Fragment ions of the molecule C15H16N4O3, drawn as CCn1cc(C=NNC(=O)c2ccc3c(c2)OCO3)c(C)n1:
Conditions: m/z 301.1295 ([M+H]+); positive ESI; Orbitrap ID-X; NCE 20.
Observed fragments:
```
301.1298|100% [C15H17N4O3+]
179.0923|3% [C8H11N4O+]
166.0496|5% [C8H8NO3+]
149.0230|75% [C8H5O3+]
136.0865|35% [C7H10N3+]
111.0913|8% [C6H11N2+]
56.0492|4%
```
